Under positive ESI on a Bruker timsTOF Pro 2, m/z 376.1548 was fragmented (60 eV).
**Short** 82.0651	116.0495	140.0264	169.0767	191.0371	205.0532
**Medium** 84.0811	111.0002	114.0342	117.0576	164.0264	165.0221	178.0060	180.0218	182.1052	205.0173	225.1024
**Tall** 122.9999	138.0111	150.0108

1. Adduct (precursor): [M+H]+
2. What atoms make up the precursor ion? C18H23ClN5O2+
3. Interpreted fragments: 111.0002 C6H4Cl+, 84.0811 C5H10N+, 82.0651 C5H8N+
4. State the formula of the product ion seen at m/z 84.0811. C5H10N+
5. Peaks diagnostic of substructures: 84.0811 = tetrahydropyridinium (piperidine type)
6. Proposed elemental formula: C18H22ClN5O2
7. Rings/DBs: 10
8. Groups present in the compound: amide; benzene ring; piperidine; aryl chloride
9. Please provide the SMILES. CCNC(=O)CC1CCCCN1C(=O)c1cn(-c2cccc(Cl)c2)nn1
